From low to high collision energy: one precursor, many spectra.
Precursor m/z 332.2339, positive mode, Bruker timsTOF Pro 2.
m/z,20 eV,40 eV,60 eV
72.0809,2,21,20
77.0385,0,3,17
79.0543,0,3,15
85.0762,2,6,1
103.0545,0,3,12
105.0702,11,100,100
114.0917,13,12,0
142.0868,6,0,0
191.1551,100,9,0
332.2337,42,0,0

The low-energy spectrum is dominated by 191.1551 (C12H19N2+), the high-energy spectrum by 105.0702 (C8H9+).
Adduct: [M+H]+
Fragments: 191.1551 C12H19N2+; 114.0917 C6H12NO+; 105.0702 C8H9+; 103.0545 C8H7+; 79.0543 C6H7+; 77.0385 C6H5+; 72.0809 C4H10N+
Formula: C19H29N3O2
Smiles: CC(=O)NC(C(=O)N1CCN(Cc2ccccc2C)CC1)C(C)C
